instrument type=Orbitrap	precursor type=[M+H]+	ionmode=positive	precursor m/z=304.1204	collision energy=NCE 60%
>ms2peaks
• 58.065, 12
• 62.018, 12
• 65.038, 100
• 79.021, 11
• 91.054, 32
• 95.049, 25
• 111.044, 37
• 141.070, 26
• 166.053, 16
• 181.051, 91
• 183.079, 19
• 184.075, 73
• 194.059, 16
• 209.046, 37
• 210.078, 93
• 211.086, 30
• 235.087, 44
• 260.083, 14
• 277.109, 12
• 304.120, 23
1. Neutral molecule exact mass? 303.1120
2. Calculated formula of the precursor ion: C17H14N5O+
3. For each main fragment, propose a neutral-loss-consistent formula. 210.078 C11H8N5+; 209.046 C11H5N4O+; 181.051 C10H5N4+; 141.070 C11H9+; 65.038 C5H5+
4. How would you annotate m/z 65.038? C5H5+
5. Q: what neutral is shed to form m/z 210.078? C6H6O
6. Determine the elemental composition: C17H13N5O
7. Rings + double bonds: 14
8. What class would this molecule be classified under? Benzene and substituted derivatives / Diphenylethers
9. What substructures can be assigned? aniline nitrogen; benzene ring; pyrazole; pyrimidine
10. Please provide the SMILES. Nc1ncnc2n[nH]c(-c3ccc(Oc4ccccc4)cc3)c12
